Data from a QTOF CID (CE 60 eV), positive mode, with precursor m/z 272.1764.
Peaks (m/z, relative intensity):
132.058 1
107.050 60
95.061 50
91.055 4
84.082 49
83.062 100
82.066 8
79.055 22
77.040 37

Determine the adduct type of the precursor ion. [M+H]+
MolecularFormula: C16H21N3O
Notes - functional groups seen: tertiary amine, benzene ring, imidazole
Enter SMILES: Cn1cncc1CN1Cc2ccccc2OC(C)(C)C1
